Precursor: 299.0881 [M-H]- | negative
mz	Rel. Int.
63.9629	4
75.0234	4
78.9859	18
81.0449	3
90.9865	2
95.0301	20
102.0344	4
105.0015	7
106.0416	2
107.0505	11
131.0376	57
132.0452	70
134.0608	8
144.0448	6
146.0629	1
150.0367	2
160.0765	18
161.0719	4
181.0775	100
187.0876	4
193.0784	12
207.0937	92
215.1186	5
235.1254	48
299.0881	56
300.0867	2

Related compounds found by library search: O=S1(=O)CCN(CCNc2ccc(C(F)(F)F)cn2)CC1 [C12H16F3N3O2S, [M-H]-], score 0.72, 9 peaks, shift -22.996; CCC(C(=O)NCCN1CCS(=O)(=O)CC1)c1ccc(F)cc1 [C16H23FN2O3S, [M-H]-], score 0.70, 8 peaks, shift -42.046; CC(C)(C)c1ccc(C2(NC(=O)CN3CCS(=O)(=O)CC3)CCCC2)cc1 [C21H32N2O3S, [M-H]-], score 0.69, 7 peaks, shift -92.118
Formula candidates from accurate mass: C8H13ClN10O (-2.9 ppm), C13H17FN2O3S (+3.3 ppm), C9H16N8S2 (+4.8 ppm), C10H21FN2O3S2 (-8.0 ppm); 49 CHNOPSFCl formulas within 10 ppm
Which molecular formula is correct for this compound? C13H17FN2O3S
Main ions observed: 235.1254 C13H16FN2O-, 207.0937 C11H12FN2O-, 193.0784 C10H10FN2O-, 160.0765 C10H10NO-, 132.0452 C8H6NO-, 131.0376 C8H5NO-, 95.0301 C6H4F-, 78.9859 CH3O2S-
Enter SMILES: O=C(CN1CCS(=O)(=O)CC1)NCc1ccccc1F
MS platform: Bruker timsTOF Pro 2
CE: stepped 20/40/60 eV
CCS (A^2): 167.4
